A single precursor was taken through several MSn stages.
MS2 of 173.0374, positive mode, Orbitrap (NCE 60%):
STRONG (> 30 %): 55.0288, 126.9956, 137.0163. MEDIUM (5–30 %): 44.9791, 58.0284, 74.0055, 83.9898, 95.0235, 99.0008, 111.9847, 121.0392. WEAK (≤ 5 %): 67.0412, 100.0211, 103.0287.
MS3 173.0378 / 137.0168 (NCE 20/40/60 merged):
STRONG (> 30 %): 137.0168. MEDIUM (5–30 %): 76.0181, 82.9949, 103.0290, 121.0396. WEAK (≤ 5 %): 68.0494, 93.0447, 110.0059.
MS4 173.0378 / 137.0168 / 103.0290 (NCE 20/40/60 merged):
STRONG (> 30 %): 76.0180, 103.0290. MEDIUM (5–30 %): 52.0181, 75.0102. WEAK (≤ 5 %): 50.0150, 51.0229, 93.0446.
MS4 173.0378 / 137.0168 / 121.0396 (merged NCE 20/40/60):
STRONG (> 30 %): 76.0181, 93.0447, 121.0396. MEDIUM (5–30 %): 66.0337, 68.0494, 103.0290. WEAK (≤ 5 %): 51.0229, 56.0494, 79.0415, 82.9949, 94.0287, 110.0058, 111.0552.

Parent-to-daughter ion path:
C6H9N2O2S+, minus H4O2 gives C6H5N2S+, minus H2S gives C6H3N2+
Which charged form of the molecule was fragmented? [M+H]+
Write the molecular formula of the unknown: C6H8N2O2S
Elucidated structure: CCNc1scnc1C(=O)O
